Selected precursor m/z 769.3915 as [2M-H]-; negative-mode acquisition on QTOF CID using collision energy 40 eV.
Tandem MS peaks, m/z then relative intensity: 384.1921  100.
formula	C21H27N3O4
